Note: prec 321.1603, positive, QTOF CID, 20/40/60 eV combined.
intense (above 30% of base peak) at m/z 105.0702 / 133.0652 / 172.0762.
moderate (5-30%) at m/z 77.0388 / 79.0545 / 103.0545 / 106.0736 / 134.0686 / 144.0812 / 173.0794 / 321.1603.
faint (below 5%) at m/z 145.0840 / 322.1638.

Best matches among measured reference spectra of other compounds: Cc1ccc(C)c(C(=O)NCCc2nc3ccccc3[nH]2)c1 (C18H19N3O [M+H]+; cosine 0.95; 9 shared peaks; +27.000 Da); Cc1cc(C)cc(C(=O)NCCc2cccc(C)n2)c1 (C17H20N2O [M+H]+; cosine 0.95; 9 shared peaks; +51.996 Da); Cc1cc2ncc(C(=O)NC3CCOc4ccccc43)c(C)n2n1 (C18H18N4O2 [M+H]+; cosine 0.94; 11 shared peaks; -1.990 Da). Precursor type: [M+H]+. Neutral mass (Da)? 320.1525. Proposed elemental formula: C20H20N2O2. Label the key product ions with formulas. 172.0762 C11H10NO+; 144.0812 C10H10N+; 133.0652 C9H9O+; 105.0702 C8H9+; 103.0545 C8H7+; 77.0388 C6H5+. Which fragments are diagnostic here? 77.0388 = phenyl. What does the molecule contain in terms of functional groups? amide; benzene ring; pyridine. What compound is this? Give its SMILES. Cc1cccc(C(=O)NCc2cc3ccccc3n(C)c2=O)c1C.
